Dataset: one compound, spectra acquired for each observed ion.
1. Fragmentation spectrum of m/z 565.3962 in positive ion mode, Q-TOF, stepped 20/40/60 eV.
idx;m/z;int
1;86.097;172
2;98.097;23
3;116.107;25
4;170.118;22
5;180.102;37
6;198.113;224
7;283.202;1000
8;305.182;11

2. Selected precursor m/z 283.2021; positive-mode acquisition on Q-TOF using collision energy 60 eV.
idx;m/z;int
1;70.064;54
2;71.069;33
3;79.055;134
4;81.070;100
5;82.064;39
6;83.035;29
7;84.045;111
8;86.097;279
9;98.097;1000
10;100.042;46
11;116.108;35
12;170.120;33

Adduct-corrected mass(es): 282.1945 from 565.3962 as [2M+H]+; 282.1948 from 283.2021 as [M+H]+.
FORMULA: C15H26N2O3
FRAGMENTS: from the [2M+H]+ precursor, 283.202 C15H27N2O3+, 198.113 C10H16NO3+, 180.102 C10H14NO2+, 86.097 C5H12N+
SMILES: CC(C)CN1CC(C(=O)N2CCCC(O)C2C)CC1=O
